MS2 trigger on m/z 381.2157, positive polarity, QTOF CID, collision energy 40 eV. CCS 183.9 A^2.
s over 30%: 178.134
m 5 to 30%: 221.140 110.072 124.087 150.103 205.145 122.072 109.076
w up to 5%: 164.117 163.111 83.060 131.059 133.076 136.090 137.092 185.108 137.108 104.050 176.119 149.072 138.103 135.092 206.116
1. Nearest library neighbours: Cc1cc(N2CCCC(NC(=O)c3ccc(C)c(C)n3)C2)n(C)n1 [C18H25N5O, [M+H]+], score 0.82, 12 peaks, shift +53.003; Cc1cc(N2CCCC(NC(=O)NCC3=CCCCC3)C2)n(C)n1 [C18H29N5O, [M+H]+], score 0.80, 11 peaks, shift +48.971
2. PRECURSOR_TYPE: [M+H]+
3. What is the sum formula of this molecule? C19H24N8O
4. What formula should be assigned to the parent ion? C19H25N8O+
5. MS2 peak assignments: 221.140 C11H17N4O+; 205.145 C11H17N4+; 178.134 C10H16N3+; 150.103 C8H12N3+; 124.087 C6H10N3+; 122.072 C6H8N3+; 110.072 C5H8N3+; 109.076 C6H9N2+
6. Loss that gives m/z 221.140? C8H8N4
7. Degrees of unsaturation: 12
8. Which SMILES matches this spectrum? Cc1cc(N2CCCC(NC(=O)Cn3nnc(-c4ccccc4)n3)C2)n(C)n1
